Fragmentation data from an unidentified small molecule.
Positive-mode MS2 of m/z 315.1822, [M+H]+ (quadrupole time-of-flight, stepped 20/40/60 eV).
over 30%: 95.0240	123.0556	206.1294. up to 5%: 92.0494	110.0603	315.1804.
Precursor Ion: C17H23N4O2+
Formula: C17H22N4O2
Smiles: CCn1cc(C(=O)N2CCC(Oc3cccc(C)n3)CC2)cn1
